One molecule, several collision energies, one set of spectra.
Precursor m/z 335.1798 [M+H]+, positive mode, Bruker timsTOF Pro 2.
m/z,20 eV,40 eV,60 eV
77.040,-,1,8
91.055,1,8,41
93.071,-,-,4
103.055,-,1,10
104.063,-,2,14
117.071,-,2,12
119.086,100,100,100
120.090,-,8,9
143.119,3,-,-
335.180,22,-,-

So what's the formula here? C18H26N2O2S. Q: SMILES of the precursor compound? c1(C)cc(C)cc(CSCC(=O)NC2CCN(C(C)=O)CC2)c1.
